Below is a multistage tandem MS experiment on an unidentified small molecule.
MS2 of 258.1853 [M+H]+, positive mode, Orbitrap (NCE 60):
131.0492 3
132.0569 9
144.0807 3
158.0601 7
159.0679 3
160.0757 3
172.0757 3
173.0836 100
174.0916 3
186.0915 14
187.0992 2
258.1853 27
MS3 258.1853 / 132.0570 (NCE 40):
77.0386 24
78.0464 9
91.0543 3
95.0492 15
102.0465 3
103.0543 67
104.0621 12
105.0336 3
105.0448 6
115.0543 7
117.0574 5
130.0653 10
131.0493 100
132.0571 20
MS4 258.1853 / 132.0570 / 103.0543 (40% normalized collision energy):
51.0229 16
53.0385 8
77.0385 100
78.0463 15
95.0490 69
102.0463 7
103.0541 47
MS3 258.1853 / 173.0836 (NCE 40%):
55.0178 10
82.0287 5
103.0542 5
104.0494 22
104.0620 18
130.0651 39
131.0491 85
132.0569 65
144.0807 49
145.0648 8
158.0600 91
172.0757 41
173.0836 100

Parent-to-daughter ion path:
C17H24NO+, minus C6H13 gives C11H11NO+
{"formula": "C17H23NO", "smiles": "c1c(CCCCCCC)n(C)c2ccccc2c1=O", "name": "Schinifoline"}
